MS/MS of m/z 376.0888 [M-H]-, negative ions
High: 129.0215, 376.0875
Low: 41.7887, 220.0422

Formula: C18H20ClN3O2S
Smiles: Cc1ccc2cc(S(=O)(=O)NCCn3nc(C)c(Cl)c3C)ccc2c1
Instrument: Orbitrap ID-X
Collision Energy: NCE 20%
